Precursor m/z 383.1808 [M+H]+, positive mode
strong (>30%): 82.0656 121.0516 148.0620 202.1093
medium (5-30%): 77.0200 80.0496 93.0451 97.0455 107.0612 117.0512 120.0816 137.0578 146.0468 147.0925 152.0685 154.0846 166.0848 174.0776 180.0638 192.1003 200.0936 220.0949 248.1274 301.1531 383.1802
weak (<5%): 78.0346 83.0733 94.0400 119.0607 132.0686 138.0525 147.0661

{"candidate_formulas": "C17H21F3N6O (+1.6 ppm), C13H23N10O2P (-2.0 ppm), C19H27FN2O3S (+2.3 ppm), C17H29F3N2S2 (+2.9 ppm), C12H24F2N8O2S (+6.3 ppm); 86 CHNOPSFCl formulas within 10 ppm", "formula": "C17H21F3N6O", "fragments": "202.1093 C10H12N5+, 174.0776 C8H8N5+, 148.0620 C6H6N5+, 117.0512 C6H7F2+, 82.0656 C5H8N+", "smiles": "C1CCC(C(F)(F)F)CN1C(=O)C1CCN(c2ccc3nncn3n2)CC1", "instrument": "Bruker timsTOF Pro 2", "collision_energy": "60 eV", "ccs": "184.7"}
